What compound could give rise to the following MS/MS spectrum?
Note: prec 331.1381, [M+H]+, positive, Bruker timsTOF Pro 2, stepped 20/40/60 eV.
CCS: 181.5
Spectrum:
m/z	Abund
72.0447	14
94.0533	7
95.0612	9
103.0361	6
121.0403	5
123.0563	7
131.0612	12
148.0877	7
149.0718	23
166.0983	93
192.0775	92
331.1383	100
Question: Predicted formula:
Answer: C14H17F3N4O2
Question: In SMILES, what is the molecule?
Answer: C(=O)(NCC1CC1C(F)(F)F)Nc1cc(C(=O)N(C)C)ccn1
Question: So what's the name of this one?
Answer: rac-N,N-dimethyl-2-[({[(1R,2R)-2-(trifluoromethyl)cyclopropyl]methyl}carbamoyl)amino]pyridine-4-carboxamide
